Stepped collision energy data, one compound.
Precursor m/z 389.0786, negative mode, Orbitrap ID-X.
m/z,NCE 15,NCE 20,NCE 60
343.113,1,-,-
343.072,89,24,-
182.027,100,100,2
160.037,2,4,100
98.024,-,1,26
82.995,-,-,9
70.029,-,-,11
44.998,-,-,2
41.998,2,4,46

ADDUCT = [M+HCOO]-
FRAGMENTS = 343.072 C15H14F3N2O2S-, 98.024 C4H4NO2-, 70.029 C3H4NO-, 41.998 CNO-
FORMULA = C15H15F3N2O2S
SMILES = c1ccc(NC(=O)NCC(C)(O)c2cccs2)cc1C(F)(F)F
